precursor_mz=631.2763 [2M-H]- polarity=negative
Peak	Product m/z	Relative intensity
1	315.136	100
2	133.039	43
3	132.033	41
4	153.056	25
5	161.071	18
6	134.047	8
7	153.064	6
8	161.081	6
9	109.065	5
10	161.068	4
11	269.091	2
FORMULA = C17H20N2O4
FRAGMENTS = 315.136 C17H19N2O4-; 133.039 C7H5N2O-; 132.033 C7H4N2O-
SMILES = CCOc1ccc(C#N)cc1NC(=O)CC1(C(=O)O)CCCC1
INSTRUMENT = Bruker timsTOF Pro 2
COLLISION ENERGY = stepped 20/40/60 eV
CCS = 246.3
